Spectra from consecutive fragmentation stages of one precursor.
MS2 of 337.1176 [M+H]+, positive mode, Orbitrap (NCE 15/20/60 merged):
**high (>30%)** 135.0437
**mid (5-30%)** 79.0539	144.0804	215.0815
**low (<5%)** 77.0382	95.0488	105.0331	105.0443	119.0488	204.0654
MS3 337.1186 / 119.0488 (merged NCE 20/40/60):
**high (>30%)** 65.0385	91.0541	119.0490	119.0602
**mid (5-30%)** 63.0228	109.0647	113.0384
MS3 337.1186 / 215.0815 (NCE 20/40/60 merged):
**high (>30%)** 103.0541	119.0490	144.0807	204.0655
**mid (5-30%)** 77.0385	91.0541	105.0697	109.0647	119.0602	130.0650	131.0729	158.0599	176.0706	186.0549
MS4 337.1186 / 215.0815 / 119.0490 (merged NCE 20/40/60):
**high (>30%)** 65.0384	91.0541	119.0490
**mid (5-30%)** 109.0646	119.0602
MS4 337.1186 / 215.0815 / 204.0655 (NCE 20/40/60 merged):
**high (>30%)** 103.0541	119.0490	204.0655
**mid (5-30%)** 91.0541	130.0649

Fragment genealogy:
C19H17N2O4+, minus C11H10N2O3 gives C8H7O+
C19H17N2O4+, minus C7H6O2 gives C12H11N2O2+, minus C4H4N2O gives C8H7O+
Question: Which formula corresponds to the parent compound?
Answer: C19H16N2O4
Question: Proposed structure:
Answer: Cc1ccc(-c2cc(C(=O)NCc3ccc4c(c3)OCO4)no2)cc1
